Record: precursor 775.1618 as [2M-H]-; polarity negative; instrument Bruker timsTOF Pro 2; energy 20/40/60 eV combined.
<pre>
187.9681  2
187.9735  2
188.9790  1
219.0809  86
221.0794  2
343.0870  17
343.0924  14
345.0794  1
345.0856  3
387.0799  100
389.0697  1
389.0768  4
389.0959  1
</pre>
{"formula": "C16H21ClN2O5S", "name": "5-chloro-2-methyl-3-({4-methyl-octahydro-2H-pyrido[4,3-b][1,4]oxazin-6-yl}sulfonyl)benzoic acid", "smiles": "c1c(Cl)cc(S(=O)(=O)N2CCC3OCCN(C)C3C2)c(C)c1C(=O)O"}
